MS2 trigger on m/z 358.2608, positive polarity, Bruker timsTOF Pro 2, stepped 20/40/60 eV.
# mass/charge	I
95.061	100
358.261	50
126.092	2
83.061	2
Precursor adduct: [M+H]+
Which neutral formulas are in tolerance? C20H31N5O (+1.9 ppm), C17H35N5OS (-7.6 ppm), C12H32FN7O4 (+9.9 ppm); 12 CHNOPSFCl formulas within 10 ppm
Write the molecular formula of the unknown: C20H31N5O
What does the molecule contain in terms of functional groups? tertiary amine, piperidine, imidazole
Inferred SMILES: c1ncc(CN2CCCC(Cc3nc(C4CCCCCC4)no3)C2)n1C
